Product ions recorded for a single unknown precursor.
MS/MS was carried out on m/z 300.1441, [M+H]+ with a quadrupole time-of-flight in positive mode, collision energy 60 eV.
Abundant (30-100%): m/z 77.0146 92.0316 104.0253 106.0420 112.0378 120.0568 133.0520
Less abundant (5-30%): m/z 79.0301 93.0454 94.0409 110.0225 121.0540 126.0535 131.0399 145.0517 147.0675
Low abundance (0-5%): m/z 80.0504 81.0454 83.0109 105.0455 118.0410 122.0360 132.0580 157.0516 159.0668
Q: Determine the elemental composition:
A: C13H16F3N5
Q: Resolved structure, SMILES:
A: C1C(C)CN(c2cnc(C#N)cn2)CCN1CC(F)(F)F
